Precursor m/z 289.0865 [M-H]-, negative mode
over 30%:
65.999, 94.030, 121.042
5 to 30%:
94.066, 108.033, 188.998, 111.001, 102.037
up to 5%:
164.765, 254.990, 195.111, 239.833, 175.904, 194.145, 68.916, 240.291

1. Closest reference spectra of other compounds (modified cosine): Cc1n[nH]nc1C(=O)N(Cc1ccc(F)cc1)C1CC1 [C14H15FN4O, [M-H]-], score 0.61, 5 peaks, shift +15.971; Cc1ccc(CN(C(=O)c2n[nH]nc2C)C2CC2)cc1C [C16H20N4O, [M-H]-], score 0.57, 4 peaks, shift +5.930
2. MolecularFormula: C14H15ClN4O
3. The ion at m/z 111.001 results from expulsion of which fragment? C8H10N4O
4. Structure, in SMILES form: Cc1n[nH]nc1C(=O)N(Cc1ccc(Cl)cc1)C1CC1
5. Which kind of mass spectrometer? Bruker timsTOF Pro 2
6. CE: 60 eV
7. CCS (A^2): 170.4
